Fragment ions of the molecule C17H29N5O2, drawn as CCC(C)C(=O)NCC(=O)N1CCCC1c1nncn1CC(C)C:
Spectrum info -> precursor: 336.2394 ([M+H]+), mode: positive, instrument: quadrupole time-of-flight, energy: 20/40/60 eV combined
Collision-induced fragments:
[70.040, 27%; 70.065, 16%; 126.103, 100%; 139.098, 3%; 179.093, 3%; 195.161, 53%; 252.183, 7%; 336.240, 45%]
CCS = 178.9
